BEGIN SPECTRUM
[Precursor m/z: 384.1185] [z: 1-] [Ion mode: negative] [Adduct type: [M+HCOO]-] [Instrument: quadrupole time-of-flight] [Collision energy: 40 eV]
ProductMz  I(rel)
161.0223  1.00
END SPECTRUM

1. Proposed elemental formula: C16H16F3N3O2
2. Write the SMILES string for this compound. c1(OCCNC(=O)NCc2cccnc2)ccccc1C(F)(F)F
